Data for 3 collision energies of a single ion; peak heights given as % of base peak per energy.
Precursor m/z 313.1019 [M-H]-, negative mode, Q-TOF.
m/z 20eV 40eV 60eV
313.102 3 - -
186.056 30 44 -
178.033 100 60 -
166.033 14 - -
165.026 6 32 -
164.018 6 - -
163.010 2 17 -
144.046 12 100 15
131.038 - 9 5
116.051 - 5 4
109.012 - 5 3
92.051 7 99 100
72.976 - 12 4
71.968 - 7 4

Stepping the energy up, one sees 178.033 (C9H8NOS-) lose its lead to 92.051 (C6H6N-).
formula	C17H18N2O2S
smiles	CC(SCC(=O)Nc1ccccc1)C(=O)Nc1ccccc1
